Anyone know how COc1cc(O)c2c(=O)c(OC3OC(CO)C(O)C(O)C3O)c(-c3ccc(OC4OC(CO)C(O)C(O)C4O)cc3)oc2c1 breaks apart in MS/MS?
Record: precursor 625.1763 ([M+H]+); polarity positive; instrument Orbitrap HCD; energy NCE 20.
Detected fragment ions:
tall (> 30 %): m/z 301.0709 / 463.1231
medium (5–30 %): m/z 85.0282 / 127.0387 / 145.0493
short (≤ 5 %): m/z 97.0282
